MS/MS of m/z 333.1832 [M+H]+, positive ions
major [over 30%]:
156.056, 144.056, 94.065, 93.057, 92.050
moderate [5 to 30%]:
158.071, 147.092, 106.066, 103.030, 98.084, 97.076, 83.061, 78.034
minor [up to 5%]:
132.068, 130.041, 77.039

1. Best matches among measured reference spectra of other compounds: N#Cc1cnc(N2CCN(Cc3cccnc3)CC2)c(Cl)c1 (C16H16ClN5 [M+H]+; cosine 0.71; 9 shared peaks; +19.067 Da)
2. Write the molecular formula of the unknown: C19H20N6
3. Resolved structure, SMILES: N#Cc1ccc2ncc(CN3CCN(Cc4cccnc4)CC3)n2c1
4. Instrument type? Bruker timsTOF Pro 2
5. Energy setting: 60 eV
